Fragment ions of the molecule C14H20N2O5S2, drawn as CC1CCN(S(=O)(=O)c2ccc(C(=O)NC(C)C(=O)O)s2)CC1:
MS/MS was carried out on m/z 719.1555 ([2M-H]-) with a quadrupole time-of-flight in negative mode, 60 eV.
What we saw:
244.0477 = 1.000 C10H14NO2S2-
152.0179 = 0.390 C7H6NOS-
162.0594 = 0.322 C6H12NO2S-
114.0198 = 0.150 C4H4NO3-
80.9817 = 0.028 C4HS-
118.0287 = 0.025
Collision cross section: 244.5
